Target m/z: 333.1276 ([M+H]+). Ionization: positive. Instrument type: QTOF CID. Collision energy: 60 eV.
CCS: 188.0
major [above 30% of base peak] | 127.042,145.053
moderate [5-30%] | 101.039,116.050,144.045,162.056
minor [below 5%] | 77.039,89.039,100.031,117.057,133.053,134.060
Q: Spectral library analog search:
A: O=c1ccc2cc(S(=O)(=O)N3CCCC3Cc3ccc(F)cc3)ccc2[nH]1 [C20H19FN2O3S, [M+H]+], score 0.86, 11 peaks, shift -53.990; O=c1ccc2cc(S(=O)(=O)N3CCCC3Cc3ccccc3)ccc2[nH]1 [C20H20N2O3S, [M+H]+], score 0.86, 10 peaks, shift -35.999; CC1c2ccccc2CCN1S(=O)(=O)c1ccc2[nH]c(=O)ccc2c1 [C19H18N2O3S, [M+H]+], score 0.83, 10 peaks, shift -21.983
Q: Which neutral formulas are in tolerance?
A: C11H19F3N2O6 (+2.4 ppm), C17H20N2O3S (+2.6 ppm), C17H20F4S (-5.6 ppm), C11H23Cl2FN4O2 (+6.4 ppm); 75 CHNOPSFCl formulas within 10 ppm
Q: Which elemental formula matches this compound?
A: C17H20N2O3S
Q: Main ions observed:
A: 145.053 C9H7NO+; 144.045 C9H6NO+; 117.057 C8H7N+; 116.050 C8H6N+
Q: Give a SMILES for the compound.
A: O=c1ccc2cc(S(=O)(=O)N3CCC(C4CC4)CC3)ccc2[nH]1
